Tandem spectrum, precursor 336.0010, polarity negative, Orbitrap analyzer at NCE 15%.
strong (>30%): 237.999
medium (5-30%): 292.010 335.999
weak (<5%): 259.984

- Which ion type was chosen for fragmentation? [M-H]-
- Neutral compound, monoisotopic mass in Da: 337.0079
- Formula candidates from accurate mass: C14H11NO5S2 (+1.2 ppm), C16H10Cl2FNO2 (+3.0 ppm), C11H10ClF2N3O3S (-5.0 ppm); 49 CHNOPSFCl formulas within 5 ppm
- State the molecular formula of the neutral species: C14H11NO5S2
- Identify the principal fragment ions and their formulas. 292.010 C13H10NO3S2-, 237.999 C10H8NO2S2-
- Precursor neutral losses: CO2 (carbon dioxide) to 292.010
- Likely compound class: Organoheterocyclic compounds / Bi- and oligothiophenes
- Structure, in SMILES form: C(=CC(=O)O)C(=O)Nc1cc(-c2cccs2)sc1C(=O)OC
